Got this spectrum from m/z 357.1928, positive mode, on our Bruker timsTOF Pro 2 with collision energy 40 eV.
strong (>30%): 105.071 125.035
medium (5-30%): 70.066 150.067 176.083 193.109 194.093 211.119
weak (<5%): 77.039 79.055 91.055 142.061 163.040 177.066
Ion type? [M+H]+. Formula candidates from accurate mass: C18H32Cl2F2 (+1.7 ppm), C19H24N4O3 (+1.9 ppm), C14H25ClN8O (+4.3 ppm); 50 CHNOPSFCl formulas within 10 ppm. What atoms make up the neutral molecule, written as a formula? C19H24N4O3. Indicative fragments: 91.055 = benzyl/tropylium. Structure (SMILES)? CC(CC(=O)NC1CC(NC(=O)c2cc(O)n(C)n2)C1)c1ccccc1. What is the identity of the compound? 5-hydroxy-1-methyl-N-[(1s,3s)-3-(3-phenylbutanamido)cyclobutyl]-1H-pyrazole-3-carboxamide.
